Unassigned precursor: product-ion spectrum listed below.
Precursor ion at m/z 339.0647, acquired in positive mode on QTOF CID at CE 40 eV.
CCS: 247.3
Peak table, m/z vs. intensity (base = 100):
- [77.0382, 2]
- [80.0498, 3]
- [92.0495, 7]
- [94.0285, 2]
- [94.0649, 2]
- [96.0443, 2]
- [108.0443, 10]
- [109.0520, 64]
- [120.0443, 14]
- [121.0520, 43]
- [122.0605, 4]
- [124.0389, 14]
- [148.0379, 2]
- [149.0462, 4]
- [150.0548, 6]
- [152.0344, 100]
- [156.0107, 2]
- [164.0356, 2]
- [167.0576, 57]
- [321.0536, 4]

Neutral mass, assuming [M+H]+: 339.0647 - 1.0073 = 338.0574 Da.
Mass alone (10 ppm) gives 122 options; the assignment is C14H14N2O6S, error +0.5 ppm, RDBE 9.
Explaining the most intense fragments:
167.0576 C8H9NO3+, loss of C6H6NO3S
152.0344 C7H6NO3+, loss of C7H9NO3S
124.0389 C6H6NO2+, loss of C8H9NO4S
121.0520 C7H7NO+, loss of C7H8NO5S
120.0443 C7H6NO+, loss of C7H9NO5S
109.0520 C6H7NO+, loss of C8H8NO5S
108.0443 C6H6NO+, loss of C8H9NO5S
Fragmentation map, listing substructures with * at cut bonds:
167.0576 *Nc1cc(C(=O)O)ccc1OC
152.0344 *Nc1cc(C(=O)O)ccc1O*
121.0520 *Nc1cc(*)ccc1OC
120.0443 *Nc1cc(*)ccc1OC
Which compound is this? 4-methoxy-3-(6-methoxypyridine-3-sulfonamido)benzoic acid, C14H14N2O6S, SMILES O=S(=O)(Nc1cc(C(=O)O)ccc1OC)c1ccc(OC)nc1.
